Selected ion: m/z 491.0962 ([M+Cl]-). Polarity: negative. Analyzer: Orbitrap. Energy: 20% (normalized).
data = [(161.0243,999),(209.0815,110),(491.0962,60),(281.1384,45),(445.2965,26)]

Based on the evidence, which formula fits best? C20H24O12. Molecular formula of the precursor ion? C20H24ClO12-. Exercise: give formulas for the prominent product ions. 209.0815 C11H13O4-; 161.0243 C9H5O3-. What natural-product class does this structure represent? Shikimates and Phenylpropanoids / Coumarins. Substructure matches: alcohol; glycoside; benzene ring. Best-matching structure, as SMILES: O=c1ccc2ccc(OC3OC(COC4OCC(O)C(O)C4O)C(O)C(O)C3O)cc2o1.
